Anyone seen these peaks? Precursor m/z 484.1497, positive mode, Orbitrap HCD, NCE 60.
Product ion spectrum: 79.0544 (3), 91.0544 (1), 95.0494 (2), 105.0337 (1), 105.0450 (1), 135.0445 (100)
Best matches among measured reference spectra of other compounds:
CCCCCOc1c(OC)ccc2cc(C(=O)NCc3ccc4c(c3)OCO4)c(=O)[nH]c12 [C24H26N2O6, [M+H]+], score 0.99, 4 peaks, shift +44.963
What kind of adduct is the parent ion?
[M+H]+
Determine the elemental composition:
C27H21N3O6
Parent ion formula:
C27H22N3O6+
Which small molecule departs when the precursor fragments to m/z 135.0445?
C19H15N3O4
Groups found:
amide; benzene ring; furan; pyrimidine
Molecular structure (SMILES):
O=C(Cn1c(=O)n(Cc2ccc3c(c2)OCO3)c(=O)c2oc3ccccc3c21)NCc1ccccc1
